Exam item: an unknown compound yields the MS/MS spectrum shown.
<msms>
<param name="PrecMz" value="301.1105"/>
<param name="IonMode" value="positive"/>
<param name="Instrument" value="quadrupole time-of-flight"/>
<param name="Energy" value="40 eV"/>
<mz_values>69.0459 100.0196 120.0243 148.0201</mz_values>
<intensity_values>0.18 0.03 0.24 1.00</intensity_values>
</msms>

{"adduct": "[M+H]+", "formula": "C15H13FN4O2", "groups": "amide; alcohol; nitrile; benzene ring; pyrazole; aryl fluoride", "smiles": "N#Cc1cc(C(=O)NC2CC(O)C2n2cccn2)ccc1F"}
